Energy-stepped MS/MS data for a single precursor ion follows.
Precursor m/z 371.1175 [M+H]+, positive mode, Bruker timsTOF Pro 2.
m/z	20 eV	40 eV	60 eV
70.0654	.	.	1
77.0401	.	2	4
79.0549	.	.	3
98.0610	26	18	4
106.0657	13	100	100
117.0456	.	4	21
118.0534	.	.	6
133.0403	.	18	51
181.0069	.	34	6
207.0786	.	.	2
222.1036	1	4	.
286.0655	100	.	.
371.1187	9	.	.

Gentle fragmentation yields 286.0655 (C14H12N3O2S+) as the main ion, while stronger fragmentation makes 106.0657 (C7H8N+) the main ion.
FRAGMENTS	286.0655 C14H12N3O2S+; 181.0069 C7H5N2O2S+; 117.0456 C7H5N2+; 106.0657 C7H8N+; 98.0610 C5H8NO+
FORMULA	C18H18N4O3S
SMILES	O=C1CCCN1Cc1ccc(NS(=O)(=O)c2c[nH]c3ncccc23)cc1
